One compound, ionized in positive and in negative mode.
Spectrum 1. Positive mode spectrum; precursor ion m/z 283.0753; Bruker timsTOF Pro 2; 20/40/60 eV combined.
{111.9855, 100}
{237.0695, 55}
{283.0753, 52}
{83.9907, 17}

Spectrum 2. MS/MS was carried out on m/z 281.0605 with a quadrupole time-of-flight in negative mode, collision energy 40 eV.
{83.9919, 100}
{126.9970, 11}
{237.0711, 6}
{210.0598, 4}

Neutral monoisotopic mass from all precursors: 282.0680 from 283.0753 as [M+H]+, 282.0678 from 281.0605 as [M-H]-.
1. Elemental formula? C12H14N2O4S
2. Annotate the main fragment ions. from the [M-H]- precursor, 237.0711 C11H13N2O2S-, 126.9970 C4H3N2OS-, 83.9919 C3H2NS-
3. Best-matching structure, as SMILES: O=C(c1cscn1)N1CC2COCCC2(C(=O)O)C1
